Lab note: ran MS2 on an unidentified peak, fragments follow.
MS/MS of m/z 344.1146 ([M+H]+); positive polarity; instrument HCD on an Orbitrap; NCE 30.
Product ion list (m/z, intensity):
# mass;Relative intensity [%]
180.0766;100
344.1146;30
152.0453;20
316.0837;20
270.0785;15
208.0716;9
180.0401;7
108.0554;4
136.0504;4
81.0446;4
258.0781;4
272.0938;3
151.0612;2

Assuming [M+H]+, subtracting the adduct gives 344.1146 - 1.0073 = 343.1073 Da for the neutral.
Elemental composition C16H14FN5O3 (-2.2 ppm, RDBE 12), picked from 36 formulas within 5 ppm.
Breaking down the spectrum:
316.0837 C14H11FN5O3+, loss of ethylene (C2H4)
270.0785 C13H9FN5O+, loss of C3H6O2 (methyl acetate or propionic acid)
180.0766 C8H10N3O2+, loss of C8H5FN2O
152.0453 C6H6N3O2+, loss of C10H9FN2O
136.0504 C6H6N3O+, loss of C10H9FN2O2
108.0554 C5H6N3+, loss of C11H9FN2O3
81.0446 C4H5N2+, loss of C12H10FN3O3
The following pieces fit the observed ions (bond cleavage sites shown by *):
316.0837 *OC(=O)CNc1ncncc1-c1nc(-c2ccccc2F)no1
270.0785 *CNc1ncncc1-c1nc(-c2ccccc2F)no1
180.0766 *c1cncnc1NCC(=O)OCC
152.0453 *OC(=O)CNc1ncncc1*
Record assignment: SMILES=CCOC(=O)CNc1ncncc1-c1nc(-c2ccccc2F)no1; formula=C16H14FN5O3
